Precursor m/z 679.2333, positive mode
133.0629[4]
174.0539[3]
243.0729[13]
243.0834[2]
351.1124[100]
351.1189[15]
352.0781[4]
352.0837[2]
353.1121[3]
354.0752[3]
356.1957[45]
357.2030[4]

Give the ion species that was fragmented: [2M+Na]+. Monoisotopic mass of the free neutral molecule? 328.1223. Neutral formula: C18H17FN2O3. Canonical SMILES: NC(=O)C(NC(=O)C1OCCc2ccccc21)c1ccc(F)cc1. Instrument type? Bruker timsTOF Pro 2. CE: stepped 20/40/60 eV. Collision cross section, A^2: 256.6.
